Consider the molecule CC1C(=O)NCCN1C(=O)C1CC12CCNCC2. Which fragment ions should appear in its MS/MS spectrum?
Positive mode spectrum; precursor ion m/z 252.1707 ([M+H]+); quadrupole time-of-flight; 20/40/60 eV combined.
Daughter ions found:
252.1712 / 100 (C13H22N3O2+)
138.0922 / 63 (C8H12NO+)
223.1449 / 27 (C12H19N2O2+)
109.0658 / 23 (C7H9O+)
81.0711 / 15 (C6H9+)
113.0719 / 13 (C5H9N2O+)
152.1080 / 9 (C9H14NO+)
79.0555 / 8 (C6H7+)
110.0973 / 7 (C7H12N+)
115.0875 / 6 (C5H11N2O+)
120.0819 / 4 (C8H10N+)
77.0397 / 3 (C6H5+)
94.0673 / 3 (C6H8N+)
93.0709 / 3 (C7H9+)
91.0554 / 3 (C7H7+)
96.0823 / 3 (C6H10N+)
121.0656 / 2 (C8H9O+)
87.0927 / 2 (C4H11N2+)
CCS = 161.0
